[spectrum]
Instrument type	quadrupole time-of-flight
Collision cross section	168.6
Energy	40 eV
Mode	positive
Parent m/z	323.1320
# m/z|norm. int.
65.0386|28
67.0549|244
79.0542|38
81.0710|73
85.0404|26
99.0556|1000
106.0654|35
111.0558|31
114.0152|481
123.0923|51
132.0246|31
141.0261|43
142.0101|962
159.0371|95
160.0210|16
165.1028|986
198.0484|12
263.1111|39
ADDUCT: [M+H]+
FORMULA: C15H16F2N4O2
SMILES: Cc1nnc(CC2CCC(NC(=O)c3ncc(F)cc3F)C2)o1
NAME: 3,5-difluoro-N-[(1S,3R)-3-[(5-methyl-1,3,4-oxadiazol-2-yl)methyl]cyclopentyl]pyridine-2-carboxamide
